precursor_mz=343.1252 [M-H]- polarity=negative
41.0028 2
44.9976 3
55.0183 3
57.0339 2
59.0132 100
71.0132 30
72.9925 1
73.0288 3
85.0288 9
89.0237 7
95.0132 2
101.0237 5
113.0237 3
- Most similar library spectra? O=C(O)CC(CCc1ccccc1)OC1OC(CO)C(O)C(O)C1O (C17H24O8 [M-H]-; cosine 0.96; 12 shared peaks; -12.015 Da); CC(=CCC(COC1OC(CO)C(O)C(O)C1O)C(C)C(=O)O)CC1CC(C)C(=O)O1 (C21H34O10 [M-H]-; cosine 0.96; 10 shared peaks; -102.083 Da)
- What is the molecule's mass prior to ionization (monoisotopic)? 344.1319
- Formula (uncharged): C12H24O11
- List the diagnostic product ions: 59.0132 = acetate or sugar cross-ring ion
- What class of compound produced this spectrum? Lipids and lipid-like molecules > Fatty Acyls > Fatty acyl glycosides
- NP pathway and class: Carbohydrates / Saccharides / Disaccharides
- Structure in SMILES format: OCC(O)C(O)C(OC1OC(CO)C(O)C(O)C1O)C(O)CO
- Documented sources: Helianthus annuus
- Instrument: Orbitrap ID-X
- Energy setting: NCE 60%
